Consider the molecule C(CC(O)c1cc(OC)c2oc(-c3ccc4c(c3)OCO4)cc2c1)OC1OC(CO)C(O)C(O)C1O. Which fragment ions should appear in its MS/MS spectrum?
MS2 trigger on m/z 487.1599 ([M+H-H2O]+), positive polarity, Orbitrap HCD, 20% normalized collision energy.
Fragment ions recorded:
dominant [30-100%]: 309.112
intermediate [5-30%]: 281.081, 281.117
minor [0-5%]: 307.097
